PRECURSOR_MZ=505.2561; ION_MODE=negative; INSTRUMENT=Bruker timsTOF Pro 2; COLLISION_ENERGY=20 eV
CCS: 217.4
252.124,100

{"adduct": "[2M-H]-", "formula": "C13H19NO4", "fragments": "252.124 C13H18NO4-"}
